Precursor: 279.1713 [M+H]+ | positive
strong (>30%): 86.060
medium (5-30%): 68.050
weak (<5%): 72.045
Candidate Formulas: C15H22N2O3 (+3.5 ppm), C9H23N6O2P (+7.2 ppm), C12H26N2O3S (-8.6 ppm), C8H19FN8O2 (+9.1 ppm); 14 CHNOPSFCl formulas within 10 ppm
Formula: C15H22N2O3
Precursor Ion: C15H23N2O3+
Smiles: Cc1cccc(C)c1OCCNC(=O)C1CC(O)CN1
Instrument: Bruker timsTOF Pro 2
Collision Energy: 40 eV
Ccs: 163.7
